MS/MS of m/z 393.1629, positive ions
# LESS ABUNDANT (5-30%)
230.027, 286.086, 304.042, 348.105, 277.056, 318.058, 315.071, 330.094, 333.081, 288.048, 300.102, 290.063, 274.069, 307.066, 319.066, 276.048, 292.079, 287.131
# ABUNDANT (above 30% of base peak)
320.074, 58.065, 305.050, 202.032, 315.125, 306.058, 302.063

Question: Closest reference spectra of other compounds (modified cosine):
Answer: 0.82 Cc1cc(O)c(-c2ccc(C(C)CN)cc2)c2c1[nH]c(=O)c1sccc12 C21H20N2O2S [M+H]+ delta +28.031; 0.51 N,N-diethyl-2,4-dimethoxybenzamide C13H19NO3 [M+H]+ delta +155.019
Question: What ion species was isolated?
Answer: [M+H]+
Question: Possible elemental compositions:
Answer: C14H28Cl2F2N4O2 (-0.3 ppm), C23H24N2O2S (-0.6 ppm), C17H23F3N2O5 (-0.7 ppm), C14H24F4N2O6 (-3.6 ppm), C15H23ClF2N6O2 (+4.4 ppm); 61 CHNOPSFCl formulas within 5 ppm
Question: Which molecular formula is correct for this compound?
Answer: C23H24N2O2S
Question: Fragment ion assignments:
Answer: 320.074 C19H14NO2S+; 306.058 C18H12NO2S+; 305.050 C18H11NO2S+; 202.032 C11H8NOS+; 58.065 C3H8N+
Question: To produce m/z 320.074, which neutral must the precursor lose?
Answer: C4H11N
Question: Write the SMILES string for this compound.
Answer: Cc1cc(O)c(-c2ccc(C(C)CN(C)C)cc2)c2c1[nH]c(=O)c1sccc12
Question: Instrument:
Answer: Orbitrap ID-X
Question: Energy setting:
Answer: 60% (normalized)
